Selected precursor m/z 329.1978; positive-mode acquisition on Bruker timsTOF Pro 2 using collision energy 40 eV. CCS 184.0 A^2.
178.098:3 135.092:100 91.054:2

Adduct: [M+H]+
Formula: C18H24N4O2
Fragments: 178.098 C9H12N3O+; 135.092 C8H11N2+
Name: 1-[(2-ethoxyphenyl)methyl]-3-({5H,6H,7H,8H-imidazo[1,2-a]pyridin-2-yl}methyl)urea
Smiles: C1CCCc2nc(CNC(=O)NCc3ccccc3OCC)cn21
